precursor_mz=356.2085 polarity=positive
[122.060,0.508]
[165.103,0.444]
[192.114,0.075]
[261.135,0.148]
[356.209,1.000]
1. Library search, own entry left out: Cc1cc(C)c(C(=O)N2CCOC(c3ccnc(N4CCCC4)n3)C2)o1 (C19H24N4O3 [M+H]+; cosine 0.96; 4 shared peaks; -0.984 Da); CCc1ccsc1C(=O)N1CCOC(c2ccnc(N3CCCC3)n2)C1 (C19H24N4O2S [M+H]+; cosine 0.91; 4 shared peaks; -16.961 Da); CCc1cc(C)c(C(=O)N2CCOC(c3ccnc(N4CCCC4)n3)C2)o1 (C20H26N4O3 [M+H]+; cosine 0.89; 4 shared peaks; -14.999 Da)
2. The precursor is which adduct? [M+H]+
3. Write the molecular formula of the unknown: C19H25N5O2
4. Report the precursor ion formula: C19H26N5O2+
5. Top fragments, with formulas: 261.135 C13H17N4O2+; 165.103 C9H13N2O+; 122.060 C7H8NO+
6. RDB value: 10
7. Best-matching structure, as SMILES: Cc1ccc(C(=O)N2CCOC(c3ccnc(N4CCCC4)n3)C2)n1C
8. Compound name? 4-(1,5-dimethyl-1H-pyrrole-2-carbonyl)-2-[2-(pyrrolidin-1-yl)pyrimidin-4-yl]morpholine
9. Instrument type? Bruker timsTOF Pro 2
10. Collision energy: 20 eV
11. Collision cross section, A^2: 188.0
